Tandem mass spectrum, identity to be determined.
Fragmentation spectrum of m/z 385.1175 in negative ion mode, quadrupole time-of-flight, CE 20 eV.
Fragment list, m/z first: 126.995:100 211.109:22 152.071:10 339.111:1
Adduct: [M+HCOO]-
Neutral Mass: 340.1190
Fragments: 211.109 C10H15N2O3-, 152.071 C8H10NO2-, 126.995 C6H4ClO-
Formula: C16H21ClN2O4
Groups: amide, alcohol, benzene ring, piperidine, aryl chloride
Smiles: NC(=O)CC1(O)CCCN(C(=O)CCOc2ccc(Cl)cc2)C1
